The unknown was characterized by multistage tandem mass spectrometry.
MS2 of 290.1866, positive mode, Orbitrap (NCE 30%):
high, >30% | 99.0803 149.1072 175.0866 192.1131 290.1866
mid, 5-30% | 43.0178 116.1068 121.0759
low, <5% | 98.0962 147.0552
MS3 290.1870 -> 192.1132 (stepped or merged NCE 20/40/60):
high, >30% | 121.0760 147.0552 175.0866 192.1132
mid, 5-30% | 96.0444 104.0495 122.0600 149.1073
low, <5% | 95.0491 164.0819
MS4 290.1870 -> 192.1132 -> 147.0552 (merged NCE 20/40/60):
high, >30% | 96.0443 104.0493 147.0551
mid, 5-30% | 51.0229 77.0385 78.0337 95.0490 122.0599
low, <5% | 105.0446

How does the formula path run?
C16H24N3O2+ -(C6H10O)-> C10H14N3O+ -(C2H7N)-> C8H7N2O+
What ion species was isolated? [M+H]+. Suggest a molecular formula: C16H23N3O2. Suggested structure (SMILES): CC1OCCC1(C)NC(=O)Nc1ccc(C2CCC2)cn1.
